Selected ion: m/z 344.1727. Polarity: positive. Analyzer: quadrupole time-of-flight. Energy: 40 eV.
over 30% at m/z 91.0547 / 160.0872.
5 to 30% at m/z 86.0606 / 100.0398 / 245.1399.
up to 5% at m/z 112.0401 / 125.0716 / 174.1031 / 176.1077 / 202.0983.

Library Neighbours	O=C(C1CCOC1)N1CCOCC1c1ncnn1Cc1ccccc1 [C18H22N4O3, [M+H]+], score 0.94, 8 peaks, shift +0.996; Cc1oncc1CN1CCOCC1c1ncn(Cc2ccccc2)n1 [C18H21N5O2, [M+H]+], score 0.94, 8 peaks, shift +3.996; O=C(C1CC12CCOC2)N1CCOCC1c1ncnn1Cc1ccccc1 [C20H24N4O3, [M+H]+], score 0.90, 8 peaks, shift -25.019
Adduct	[M+H]+
Candidate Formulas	C9H23ClFN9O2 (+2.0 ppm), C17H21N5O3 (+2.9 ppm), C11H23F2N5O5 (-3.8 ppm); 42 CHNOPSFCl formulas within 10 ppm
Formula	C17H21N5O3
Precursor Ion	C17H22N5O3+
Fragments	245.1399 C13H17N4O+; 202.0983 C11H12N3O+; 160.0872 C9H10N3+; 100.0398 C4H6NO2+; 91.0547 C7H7+; 86.0606 C4H8NO+
Diagnostic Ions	91.0547 = benzyl/tropylium
Groups	amide; benzene ring; morpholine
Smiles	CNC(=O)CC(=O)N1CCOCC1c1ncnn1Cc1ccccc1
